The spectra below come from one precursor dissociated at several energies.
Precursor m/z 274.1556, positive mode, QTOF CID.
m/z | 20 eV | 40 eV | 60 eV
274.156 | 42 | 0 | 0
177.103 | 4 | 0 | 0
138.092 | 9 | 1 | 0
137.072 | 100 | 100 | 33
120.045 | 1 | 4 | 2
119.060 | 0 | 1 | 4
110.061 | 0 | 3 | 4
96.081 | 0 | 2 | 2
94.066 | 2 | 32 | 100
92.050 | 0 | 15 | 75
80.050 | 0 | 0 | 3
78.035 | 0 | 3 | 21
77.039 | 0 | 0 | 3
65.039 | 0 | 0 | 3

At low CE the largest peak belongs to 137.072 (C7H9N2O+); by high CE, 94.066 (C6H8N+) is largest.
So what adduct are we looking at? [M+H]+
What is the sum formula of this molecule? C15H19N3O2
Can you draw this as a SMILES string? CCC(NC(=O)c1cncc(C)c1)c1c(C)noc1C
